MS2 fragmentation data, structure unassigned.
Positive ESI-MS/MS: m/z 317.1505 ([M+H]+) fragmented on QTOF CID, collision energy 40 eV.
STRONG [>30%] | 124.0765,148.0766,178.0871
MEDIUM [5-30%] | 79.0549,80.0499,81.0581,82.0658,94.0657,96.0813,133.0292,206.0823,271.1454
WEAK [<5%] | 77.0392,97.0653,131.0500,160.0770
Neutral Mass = 316.1423
Precursor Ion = C17H21N2O4+
Fragments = 206.0823 C11H12NO3+; 178.0871 C10H12NO2+; 148.0766 C9H10NO+; 124.0765 C7H10NO+; 82.0658 C5H8N+
Formula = C17H20N2O4
Rdbe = 9
Smiles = CC(C)c1cnc(CN2CCOc3ccccc3C2C(=O)O)o1
